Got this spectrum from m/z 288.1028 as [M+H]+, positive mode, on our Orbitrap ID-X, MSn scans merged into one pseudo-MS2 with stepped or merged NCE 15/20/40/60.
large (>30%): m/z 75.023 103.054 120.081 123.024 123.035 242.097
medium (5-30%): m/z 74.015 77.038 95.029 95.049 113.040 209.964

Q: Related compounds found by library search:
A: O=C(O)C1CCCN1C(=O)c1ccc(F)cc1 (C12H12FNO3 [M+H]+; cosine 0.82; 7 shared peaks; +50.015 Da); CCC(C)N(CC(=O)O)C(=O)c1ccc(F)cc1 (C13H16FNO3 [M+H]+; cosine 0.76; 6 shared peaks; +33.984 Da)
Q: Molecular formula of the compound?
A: C16H14FNO3
Q: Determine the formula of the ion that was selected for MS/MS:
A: C16H15FNO3+
Q: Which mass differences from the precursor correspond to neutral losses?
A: CH2O2 (formic acid (or H2O + CO)) to 242.097
Q: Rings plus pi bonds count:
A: 10
Q: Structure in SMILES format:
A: O=C(NC(Cc1ccccc1)C(=O)O)c1ccc(F)cc1
